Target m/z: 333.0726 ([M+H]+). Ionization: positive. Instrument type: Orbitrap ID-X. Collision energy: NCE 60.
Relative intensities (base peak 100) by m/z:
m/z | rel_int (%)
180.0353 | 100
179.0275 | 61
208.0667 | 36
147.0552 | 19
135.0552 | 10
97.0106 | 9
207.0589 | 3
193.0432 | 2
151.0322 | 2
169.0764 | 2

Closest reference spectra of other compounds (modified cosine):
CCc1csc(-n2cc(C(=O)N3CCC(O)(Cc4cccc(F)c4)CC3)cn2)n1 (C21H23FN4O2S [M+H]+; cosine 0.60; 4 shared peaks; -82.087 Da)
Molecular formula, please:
C16H16N2O2S2
Main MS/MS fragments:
208.0667 C10H12N2OS+; 207.0589 C10H11N2OS+; 180.0353 C8H8N2OS+; 179.0275 C8H7N2OS+; 147.0552 C8H7N2O+; 97.0106 C5H5S+
Double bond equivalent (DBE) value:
10
Identify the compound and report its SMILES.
CCOc1ccc2c(c1)nc(SCC(=O)c1cccs1)n2C
